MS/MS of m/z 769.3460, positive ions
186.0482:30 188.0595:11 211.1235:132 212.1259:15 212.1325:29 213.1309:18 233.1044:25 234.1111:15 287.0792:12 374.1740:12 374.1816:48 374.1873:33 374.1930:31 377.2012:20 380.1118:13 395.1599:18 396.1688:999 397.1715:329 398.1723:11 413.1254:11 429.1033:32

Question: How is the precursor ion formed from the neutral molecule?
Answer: [2M+Na]+
Question: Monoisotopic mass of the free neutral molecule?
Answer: 373.1790
Question: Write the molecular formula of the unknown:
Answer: C23H23N3O2
Question: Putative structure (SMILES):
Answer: O=C(NC1CCCc2c1cnn2Cc1ccccc1)C1Cc2ccccc2O1
Question: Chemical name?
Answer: N-(1-benzyl-4,5,6,7-tetrahydro-1H-indazol-4-yl)-2,3-dihydro-1-benzofuran-2-carboxamide
Question: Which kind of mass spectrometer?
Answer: Bruker timsTOF Pro 2
Question: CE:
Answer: 20/40/60 eV combined
Question: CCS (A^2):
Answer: 275.9
